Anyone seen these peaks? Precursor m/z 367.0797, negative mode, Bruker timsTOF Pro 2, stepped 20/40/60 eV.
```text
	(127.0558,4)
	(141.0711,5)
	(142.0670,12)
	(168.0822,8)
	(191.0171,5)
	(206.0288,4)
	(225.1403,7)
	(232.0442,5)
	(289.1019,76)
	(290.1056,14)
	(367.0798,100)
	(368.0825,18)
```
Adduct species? [M-H]-
Give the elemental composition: C16H20N2O4S2
What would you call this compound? N-(1-methanesulfonylpiperidin-4-yl)naphthalene-2-sulfonamide
Assigned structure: CS(=O)(=O)N1CCC(NS(=O)(=O)c2ccc3ccccc3c2)CC1
